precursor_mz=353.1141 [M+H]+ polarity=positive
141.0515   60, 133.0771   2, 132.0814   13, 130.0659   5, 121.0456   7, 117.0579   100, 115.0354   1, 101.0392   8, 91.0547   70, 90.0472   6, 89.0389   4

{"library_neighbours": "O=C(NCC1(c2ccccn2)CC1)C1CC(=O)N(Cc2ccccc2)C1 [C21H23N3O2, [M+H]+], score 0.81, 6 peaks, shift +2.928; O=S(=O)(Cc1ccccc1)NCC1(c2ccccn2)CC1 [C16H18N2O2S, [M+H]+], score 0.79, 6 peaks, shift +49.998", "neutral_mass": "352.1057", "formula": "C17H18F2N2O2S", "fragments": "141.0515 C8H7F2+, 117.0579 C8H7N+, 91.0547 C7H7+, 89.0389 C7H5+", "groups": "sulfonamide; benzene ring; pyridine", "smiles": "O=S(=O)(Cc1ccc(C(F)F)cc1)NCC1(c2ccccn2)CC1", "instrument": "Bruker timsTOF Pro 2", "collision_energy": "60 eV", "ccs": "175.1"}
